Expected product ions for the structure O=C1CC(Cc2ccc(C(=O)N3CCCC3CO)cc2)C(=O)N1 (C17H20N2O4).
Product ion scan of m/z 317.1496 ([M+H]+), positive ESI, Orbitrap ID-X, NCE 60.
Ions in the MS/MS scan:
56.0496: 12 <C3H6N+>
84.0809: 23 <C5H10N+>
115.0545: 39 <C9H7+>
117.0702: 78 <C9H9+>
118.0416: 51 <C8H6O+>
132.0812: 32 <C9H10N+>
133.0652: 15 <C9H9O+>
143.0497: 26 <C10H7O+>
160.0763: 66 <C10H10NO+>
170.0609: 13 <C11H8NO+>
171.0448: 11 <C11H7O2+>
216.0668: 100 <C12H10NO3+>
